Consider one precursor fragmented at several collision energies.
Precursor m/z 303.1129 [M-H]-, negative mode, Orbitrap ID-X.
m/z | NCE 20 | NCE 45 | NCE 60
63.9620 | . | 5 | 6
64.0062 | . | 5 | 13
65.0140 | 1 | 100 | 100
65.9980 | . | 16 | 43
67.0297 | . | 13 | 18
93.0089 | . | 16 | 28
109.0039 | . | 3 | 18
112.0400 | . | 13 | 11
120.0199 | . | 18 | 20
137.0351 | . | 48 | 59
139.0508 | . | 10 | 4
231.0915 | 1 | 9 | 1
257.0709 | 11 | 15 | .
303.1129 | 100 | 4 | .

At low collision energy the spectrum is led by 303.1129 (C11H19N4O4S-); at high energy, 65.0140 (C3HN2-) takes over.
1. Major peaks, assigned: 257.0709 C9H13N4O3S-; 139.0508 C6H7N2O2-; 137.0351 C6H5N2O2-; 109.0039 C4HN2O2-; 93.0089 C4HN2O-; 67.0297 C3H3N2-; 65.0140 C3HN2-; 64.0062 C3N2-
2. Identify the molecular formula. C11H20N4O4S
3. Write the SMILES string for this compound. C(CNS(=O)(=O)c1[nH]ncc1C(=O)OCC)N(C)CC
